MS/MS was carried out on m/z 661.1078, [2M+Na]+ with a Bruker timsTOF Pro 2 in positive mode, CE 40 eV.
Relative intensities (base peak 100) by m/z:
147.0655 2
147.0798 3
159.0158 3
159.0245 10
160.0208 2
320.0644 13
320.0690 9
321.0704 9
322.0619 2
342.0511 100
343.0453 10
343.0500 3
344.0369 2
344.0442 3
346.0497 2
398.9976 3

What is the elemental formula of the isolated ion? C24H24F6N6NaO4S2+. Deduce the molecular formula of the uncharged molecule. C12H12F3N3O2S. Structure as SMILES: Cc1nc(S(=O)(=O)Nc2ccc(C(F)(F)F)cc2)cn1C.
